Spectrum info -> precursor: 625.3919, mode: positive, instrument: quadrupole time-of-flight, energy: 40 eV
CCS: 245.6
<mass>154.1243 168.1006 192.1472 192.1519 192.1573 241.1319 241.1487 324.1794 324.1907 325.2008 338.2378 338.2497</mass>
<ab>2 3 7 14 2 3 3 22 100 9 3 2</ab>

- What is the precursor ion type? [2M+Na]+
- Which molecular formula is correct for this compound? C15H23N7
- Structural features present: tertiary amine, piperidine, pyrazole
- Deduced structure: Cc1cnn(CC2CCCCN2Cc2nnnn2C2CC2)c1
